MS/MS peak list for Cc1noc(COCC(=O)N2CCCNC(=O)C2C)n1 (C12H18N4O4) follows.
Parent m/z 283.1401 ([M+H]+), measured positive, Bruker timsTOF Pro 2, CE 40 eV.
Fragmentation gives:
# medium (5 to 30%)
111.092 [C6H11N2+] 113.072 [C5H9N2O+] 127.087 [C6H11N2O+] 227.103 112.076 [C6H10NO+] 113.035 [C4H5N2O2+] 127.051 [C5H7N2O2+] 187.109 [C8H15N2O3+] 185.093 [C8H13N2O3+] 69.045 [C3H5N2+] 99.092 [C5H11N2+] 97.040 [C4H5N2O+] 130.086 [C6H12NO2+] 153.103 [C8H13N2O+]
# large (over 30%)
125.108 [C7H13N2+] 199.108 [C9H15N2O3+] 84.081 [C5H10N+] 98.084 [C5H10N2+] 97.076 [C5H9N2+] 171.114 [C8H15N2O2+]
CCS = 161.7
